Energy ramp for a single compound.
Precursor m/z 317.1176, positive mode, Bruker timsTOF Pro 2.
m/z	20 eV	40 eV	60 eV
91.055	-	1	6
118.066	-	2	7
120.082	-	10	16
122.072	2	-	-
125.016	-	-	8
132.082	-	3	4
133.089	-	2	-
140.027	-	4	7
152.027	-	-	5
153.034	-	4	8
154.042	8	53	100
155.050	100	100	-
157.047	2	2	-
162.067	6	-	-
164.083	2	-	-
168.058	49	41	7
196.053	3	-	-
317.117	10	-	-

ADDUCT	[M+H]+
FORMULA	C16H17ClN4O
SMILES	Cc1ccc(N(C)Cc2cc(-c3cnn(C)c3)no2)cc1Cl
